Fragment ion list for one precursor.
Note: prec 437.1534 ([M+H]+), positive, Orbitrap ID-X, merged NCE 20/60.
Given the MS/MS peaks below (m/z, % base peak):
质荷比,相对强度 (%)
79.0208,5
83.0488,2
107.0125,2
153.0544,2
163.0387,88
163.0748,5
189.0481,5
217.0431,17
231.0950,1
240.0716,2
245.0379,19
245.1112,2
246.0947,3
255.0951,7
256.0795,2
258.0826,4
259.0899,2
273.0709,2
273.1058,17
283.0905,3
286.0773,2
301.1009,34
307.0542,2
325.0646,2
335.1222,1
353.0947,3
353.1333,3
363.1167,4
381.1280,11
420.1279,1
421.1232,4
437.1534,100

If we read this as [M+H]+, the neutral should be 437.1534 - 1.0073 = 436.1461 Da.
With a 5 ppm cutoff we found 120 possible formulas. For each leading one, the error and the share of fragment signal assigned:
C15H26FN6O4PS +0.8 ppm, 100%
C18H23F3N2O7 +0.9 ppm, 97%
C24H24N2O4S +1.0 ppm, 99%
C16H20N8O7 +1.4 ppm, 98%
C21H25FN2O5S -1.6 ppm, 95%
Candidates C24H24N2O4S and C15H26FN6O4PS share identical fragment coverage; final call C24H24N2O4S (+1.0 ppm, RDBE 14).
Going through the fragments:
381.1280 C21H21N2O3S+, loss of C3H4O
363.1167 C21H19N2O2S+, loss of C3H6O2 (methyl acetate or propionic acid)
273.1058 C15H17N2OS+, loss of C9H8O3
258.0826 C14H14N2OS+, loss of C10H11O3
255.0951 C15H15N2S+, loss of C9H10O4
245.0379 C12H9N2O2S+, loss of C12H16O2
217.0431 C11H9N2OS+, loss of C13H16O3
189.0481 C10H9N2S+, loss of C14H16O4
163.0387 C9H7O3+, loss of C15H18N2OS
Assign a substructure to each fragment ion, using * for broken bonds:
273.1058 *c1sc2nc3c(c(CC)c2c1N)C(=O)CC(C)(C)C3
163.0387 *C(=O)c1ccc2c(c1)OCCO2
Conclusion: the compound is CCc1c2c(nc3sc(C(=O)c4ccc5c(c4)OCCO5)c(N)c13)CC(C)(C)CC2=O, formula C24H24N2O4S.
